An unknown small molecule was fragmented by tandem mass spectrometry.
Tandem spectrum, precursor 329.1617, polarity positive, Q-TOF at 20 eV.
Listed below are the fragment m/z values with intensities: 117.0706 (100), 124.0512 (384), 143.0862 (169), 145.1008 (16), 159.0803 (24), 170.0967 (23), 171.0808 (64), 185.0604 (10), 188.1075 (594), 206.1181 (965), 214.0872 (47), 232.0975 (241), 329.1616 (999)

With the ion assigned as [M+H]+, the free molecule has mass 329.1617 - 1.0073 = 328.1544.
With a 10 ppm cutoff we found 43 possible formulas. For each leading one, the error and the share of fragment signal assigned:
C17H20N4O3 +2.7 ppm, 100%
C11H21N8O2P +5.8 ppm, 100%
C10H17FN10O2 +7.4 ppm, 100%
Equal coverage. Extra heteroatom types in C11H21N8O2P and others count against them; C17H20N4O3 stands (+2.7 ppm, RDBE 10).
How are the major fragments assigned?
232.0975 C13H14NO3+, loss of C4H7N3
206.1181 C12H16NO2+, loss of C5H5N3O
188.1075 C12H14NO+, loss of C5H7N3O2
143.0862 C11H11+, loss of C6H10N4O3
124.0512 C5H6N3O+, loss of C12H15NO2
Putative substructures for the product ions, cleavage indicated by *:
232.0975 *C(=O)N1CCC(c2ccccc2C(=O)O)CC1
206.1181 *N1CCC(c2ccccc2C(=O)O)CC1
124.0512 *C(=O)Nc1cnn(C)c1
Structure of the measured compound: 2-{1-[(1-methyl-1H-pyrazol-4-yl)carbamoyl]piperidin-4-yl}benzoic acid, C17H20N4O3, Cn1cc(NC(=O)N2CCC(c3ccccc3C(=O)O)CC2)cn1.
